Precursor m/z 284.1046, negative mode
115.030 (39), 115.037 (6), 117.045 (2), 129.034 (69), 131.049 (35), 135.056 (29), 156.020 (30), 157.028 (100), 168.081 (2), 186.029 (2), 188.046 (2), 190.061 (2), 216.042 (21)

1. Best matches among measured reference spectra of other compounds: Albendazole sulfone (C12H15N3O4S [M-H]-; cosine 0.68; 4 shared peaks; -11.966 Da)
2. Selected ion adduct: [M-H]-
3. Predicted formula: C15H15N3O3
4. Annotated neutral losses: C5H8 (isoprene (C5H8)) to 216.042
5. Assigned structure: COC(=O)c1cccc2[nH]c(NC(=O)C3=CCCC3)nc12
6. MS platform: Bruker timsTOF Pro 2
7. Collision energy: 60 eV
8. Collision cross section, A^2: 170.9
